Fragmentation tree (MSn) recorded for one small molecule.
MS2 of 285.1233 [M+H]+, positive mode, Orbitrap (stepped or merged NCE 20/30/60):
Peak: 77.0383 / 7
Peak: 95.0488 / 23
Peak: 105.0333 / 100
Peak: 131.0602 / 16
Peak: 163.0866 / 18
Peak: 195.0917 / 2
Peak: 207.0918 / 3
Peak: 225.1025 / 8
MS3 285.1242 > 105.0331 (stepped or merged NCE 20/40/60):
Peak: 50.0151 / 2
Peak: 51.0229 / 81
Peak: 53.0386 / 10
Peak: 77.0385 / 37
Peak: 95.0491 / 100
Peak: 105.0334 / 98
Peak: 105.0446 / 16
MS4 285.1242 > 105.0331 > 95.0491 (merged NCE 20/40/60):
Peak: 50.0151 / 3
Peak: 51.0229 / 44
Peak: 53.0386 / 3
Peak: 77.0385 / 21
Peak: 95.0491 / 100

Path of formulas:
C16H17N2O3+ -(C9H12N2O2)-> C7H5O+
Q: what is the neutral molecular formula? C16H16N2O3
Can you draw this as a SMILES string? c1(NC(=O)c2ccccc2)ccccc1NC(=O)COC
